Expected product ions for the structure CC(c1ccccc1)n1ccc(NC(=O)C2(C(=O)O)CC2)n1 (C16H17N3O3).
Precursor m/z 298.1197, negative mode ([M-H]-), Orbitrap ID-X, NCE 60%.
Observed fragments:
major:
81.0332 [C3H3N3-]; 108.0205 [C4H2N3O-]; 148.0520 [C7H6N3O-]
moderate:
41.9983 [CNO-]; 65.0144 [C3HN2-]; 149.0598; 150.0676 [C7H8N3O-]
minor:
82.0410 [C3H4N3-]; 105.0460
